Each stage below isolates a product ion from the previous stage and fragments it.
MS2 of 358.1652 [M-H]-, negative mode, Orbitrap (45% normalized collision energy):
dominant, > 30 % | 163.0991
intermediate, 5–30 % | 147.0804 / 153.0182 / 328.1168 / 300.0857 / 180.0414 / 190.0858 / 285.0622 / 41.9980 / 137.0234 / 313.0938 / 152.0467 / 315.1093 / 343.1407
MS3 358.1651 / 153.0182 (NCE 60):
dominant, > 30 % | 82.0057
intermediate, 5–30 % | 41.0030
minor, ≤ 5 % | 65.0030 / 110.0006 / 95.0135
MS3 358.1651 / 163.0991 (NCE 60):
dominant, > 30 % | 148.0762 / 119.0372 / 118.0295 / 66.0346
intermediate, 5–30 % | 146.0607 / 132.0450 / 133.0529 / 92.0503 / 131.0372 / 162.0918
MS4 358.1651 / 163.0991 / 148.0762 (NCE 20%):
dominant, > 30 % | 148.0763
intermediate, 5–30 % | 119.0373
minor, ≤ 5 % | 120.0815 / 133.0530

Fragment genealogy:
C20H24NO5-, minus C10H11O4 gives C10H13NO-, minus CH3 gives C9H10NO-
formula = C20H25NO5
smiles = COc1cc(C(=O)Nc2cc(C)c(O)cc2C(C)C)cc(OC)c1OC
